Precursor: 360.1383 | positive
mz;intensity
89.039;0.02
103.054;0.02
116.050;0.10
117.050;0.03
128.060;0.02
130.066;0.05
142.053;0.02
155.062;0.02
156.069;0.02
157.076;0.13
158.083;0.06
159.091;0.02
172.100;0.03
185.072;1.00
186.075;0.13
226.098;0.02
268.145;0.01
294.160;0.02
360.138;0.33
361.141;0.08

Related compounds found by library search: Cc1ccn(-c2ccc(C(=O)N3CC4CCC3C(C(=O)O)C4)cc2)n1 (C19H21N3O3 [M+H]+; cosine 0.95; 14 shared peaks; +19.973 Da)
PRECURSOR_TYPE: [M+H]+
Formulas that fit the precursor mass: C18H21N3O3S (+1.8 ppm), C17H23ClFNO4 (+2.9 ppm), C14H27ClFNO4S (-6.4 ppm), C17H20F3NO4 (-9.5 ppm), C15H22ClF4NO2 (+9.8 ppm); 80 CHNOPSFCl formulas within 10 ppm
Empirical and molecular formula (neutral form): C18H21N3O3S
Functional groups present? amide; sulfone; benzene ring; pyrazole
Q: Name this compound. N-(1,1-dioxo-1lambda6-thiolan-3-yl)-4-(5-methyl-1H-pyrazol-1-yl)-N-(prop-2-en-1-yl)benzamide
Structure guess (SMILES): C=CCN(C(=O)c1ccc(-n2nccc2C)cc1)C1CCS(=O)(=O)C1
Instrument: Bruker timsTOF Pro 2
Which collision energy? stepped 20/40/60 eV
CCS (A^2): 180.2
